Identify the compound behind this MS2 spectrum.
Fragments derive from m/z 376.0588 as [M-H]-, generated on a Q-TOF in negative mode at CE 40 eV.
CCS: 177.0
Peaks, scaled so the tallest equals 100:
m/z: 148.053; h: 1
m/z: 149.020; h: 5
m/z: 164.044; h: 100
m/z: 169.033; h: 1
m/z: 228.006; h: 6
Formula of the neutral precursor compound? C14H14F3N3O4S
Q: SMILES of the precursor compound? Cc1cc(C(=O)O)cc(S(=O)(=O)Nc2cn(C)nc2C(F)(F)F)c1C
